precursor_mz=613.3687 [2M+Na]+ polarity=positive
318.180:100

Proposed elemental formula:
C15H25N3O3
Rings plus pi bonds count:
5
Instrument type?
Bruker timsTOF Pro 2
Collision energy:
20/40/60 eV combined
CCS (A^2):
245.6
